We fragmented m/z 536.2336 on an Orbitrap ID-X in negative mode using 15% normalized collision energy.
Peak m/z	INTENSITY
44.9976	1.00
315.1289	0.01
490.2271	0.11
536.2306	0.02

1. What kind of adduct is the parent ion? [M+HCOO]-
2. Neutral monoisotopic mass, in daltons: 491.2355
3. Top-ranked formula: C27H33N5O2S
4. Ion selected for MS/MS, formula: C28H34N5O4S-
5. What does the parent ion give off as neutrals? CH2O2 (formic acid from the adduct) to 490.2271
6. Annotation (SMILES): COc1ccccc1N1CCN(c2cc(SCC(=O)NC(C)CCc3ccccc3)ncn2)CC1
7. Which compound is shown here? 2-({6-[4-(2-METHOXYPHENYL)PIPERAZIN-1-YL]PYRIMIDIN-4-YL}SULFANYL)-N-(4-PHENYLBUTAN-2-YL)ACETAMIDE
